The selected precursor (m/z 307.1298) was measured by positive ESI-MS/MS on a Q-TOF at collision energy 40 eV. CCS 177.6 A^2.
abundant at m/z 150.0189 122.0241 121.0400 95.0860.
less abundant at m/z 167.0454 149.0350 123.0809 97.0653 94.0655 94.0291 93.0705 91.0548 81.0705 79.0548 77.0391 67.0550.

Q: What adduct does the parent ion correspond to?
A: [M+H]+
Q: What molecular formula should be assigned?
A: C15H18N2O5
Q: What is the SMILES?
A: O=C(O)c1cccc(C(=O)NC2CCOC3(CCOC3)C2)n1
Q: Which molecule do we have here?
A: 6-({2,6-dioxaspiro[4.5]decan-9-yl}carbamoyl)pyridine-2-carboxylic acid
